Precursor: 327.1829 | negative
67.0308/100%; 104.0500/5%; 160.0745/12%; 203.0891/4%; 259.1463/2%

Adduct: [M-H]-
Formula: C18H24N4O2
Fragments: 104.0500 C7H6N-, 67.0308 C3H3N2-
Smiles: CCC(C)NC(=O)c1cccc(CNC(=O)CCn2cccn2)c1
Instrument: Bruker timsTOF Pro 2
Collision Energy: 40 eV
Ccs: 179.8
